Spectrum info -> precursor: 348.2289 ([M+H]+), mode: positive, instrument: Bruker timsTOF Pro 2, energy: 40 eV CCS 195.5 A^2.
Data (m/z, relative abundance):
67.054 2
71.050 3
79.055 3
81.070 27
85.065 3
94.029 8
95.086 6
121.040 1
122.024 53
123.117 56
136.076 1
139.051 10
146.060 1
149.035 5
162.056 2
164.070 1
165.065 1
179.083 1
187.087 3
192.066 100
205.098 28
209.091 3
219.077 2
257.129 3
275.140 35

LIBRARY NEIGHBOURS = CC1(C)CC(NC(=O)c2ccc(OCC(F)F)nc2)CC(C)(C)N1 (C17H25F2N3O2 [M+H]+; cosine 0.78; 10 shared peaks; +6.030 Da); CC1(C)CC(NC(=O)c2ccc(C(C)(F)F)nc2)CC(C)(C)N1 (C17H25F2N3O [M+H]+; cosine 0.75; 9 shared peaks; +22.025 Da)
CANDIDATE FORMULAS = C19H29N3O3 (+2.1 ppm), C17H34NO4P (-2.7 ppm), C18H34ClNO3 (-3.2 ppm), C9H27F2N9O3 (+3.3 ppm), C17H26FN7 (-5.0 ppm); 20 CHNOPSFCl formulas within 10 ppm
FORMULA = C19H29N3O3
PRECURSOR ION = C19H30N3O3+
SMILES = C1OCCC1Oc1cc(C(=O)NC2CC(C)(C)NC(C)(C)C2)ccn1
